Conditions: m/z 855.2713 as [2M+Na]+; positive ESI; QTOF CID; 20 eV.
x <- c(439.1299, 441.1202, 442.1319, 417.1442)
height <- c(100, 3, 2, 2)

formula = C21H24N2O5S
fragments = 439.1299 C21H24N2NaO5S+
